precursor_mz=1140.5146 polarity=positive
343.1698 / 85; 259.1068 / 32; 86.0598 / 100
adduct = [M+H]+
formula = C58H73N7O17
fragments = 343.1698 C24H23O2+
class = Amino acids, peptides, and analogues
groups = amide, lactam, phenol, alcohol, benzene ring, pyrrolidine
name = Anidulafungin
smiles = C1(C)CN2C(=O)C(C(C)O)NC(=O)C(C(O)C(O)c3ccc(O)cc3)NC(=O)C3CC(O)CN3C(=O)C(C(C)O)NC(=O)C(NC(=O)c3ccc(-c4ccc(-c5ccc(OCCCCC)cc5)cc4)cc3)CC(O)C(O)NC(=O)C2C1O
instrument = Orbitrap ID-X
collision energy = NCE 30
